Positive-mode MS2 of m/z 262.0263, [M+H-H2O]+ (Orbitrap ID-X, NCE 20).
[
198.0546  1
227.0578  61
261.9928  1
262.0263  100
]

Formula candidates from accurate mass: C12H10NO5P (-0.3 ppm), C13H10ClNO4 (-0.9 ppm), C14H11ClFNS (+4.0 ppm); 23 CHNOPSFCl formulas within 5 ppm
Which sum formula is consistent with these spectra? C13H10ClNO4
Translate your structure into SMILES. O=C(O)c1c[nH]cc1-c1cc(Cl)c2c(c1)OCCO2
